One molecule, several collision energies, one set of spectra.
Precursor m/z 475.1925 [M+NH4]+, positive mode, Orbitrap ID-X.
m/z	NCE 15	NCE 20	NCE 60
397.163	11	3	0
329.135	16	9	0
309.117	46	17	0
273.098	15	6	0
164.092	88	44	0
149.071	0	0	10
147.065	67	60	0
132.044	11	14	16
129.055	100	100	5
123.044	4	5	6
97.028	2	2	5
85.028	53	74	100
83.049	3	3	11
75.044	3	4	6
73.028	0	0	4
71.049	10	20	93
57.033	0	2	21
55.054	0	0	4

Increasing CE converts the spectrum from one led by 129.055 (C6H9O3+) to one led by 85.028 (C4H5O2+).
FORMULA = C20H27NO11
SMILES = CC1OC(OC2C(OC(C#N)c3ccc(O)cc3)OC(CO)C(O)C2O)C(O)C(O)C1O
